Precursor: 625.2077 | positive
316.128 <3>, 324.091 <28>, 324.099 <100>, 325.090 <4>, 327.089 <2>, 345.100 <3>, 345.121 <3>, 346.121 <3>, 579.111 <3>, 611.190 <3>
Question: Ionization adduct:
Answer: [2M+Na]+
Question: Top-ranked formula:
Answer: C12H19N3O4S
Question: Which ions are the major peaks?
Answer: 324.099 C12H19N3NaO4S+
Question: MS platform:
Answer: Bruker timsTOF Pro 2
Question: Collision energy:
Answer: 20 eV
